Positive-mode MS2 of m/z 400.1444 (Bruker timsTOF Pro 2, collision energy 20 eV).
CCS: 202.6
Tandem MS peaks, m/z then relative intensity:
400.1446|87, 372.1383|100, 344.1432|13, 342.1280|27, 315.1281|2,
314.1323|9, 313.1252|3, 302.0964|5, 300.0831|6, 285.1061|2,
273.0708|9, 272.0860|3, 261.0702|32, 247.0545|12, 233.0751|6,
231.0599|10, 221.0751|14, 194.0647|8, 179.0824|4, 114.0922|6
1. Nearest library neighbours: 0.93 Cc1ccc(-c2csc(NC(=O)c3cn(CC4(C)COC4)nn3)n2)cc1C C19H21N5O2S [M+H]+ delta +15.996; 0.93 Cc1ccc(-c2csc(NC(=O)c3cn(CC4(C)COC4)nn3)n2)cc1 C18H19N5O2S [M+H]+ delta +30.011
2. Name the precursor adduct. [M+H]+
3. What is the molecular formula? C19H21N5O3S
4. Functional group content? amide, methoxy, benzene ring, thiazole
5. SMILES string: COc1ccc(C)cc1-c1csc(NC(=O)c2cn(CC3(C)COC3)nn2)n1
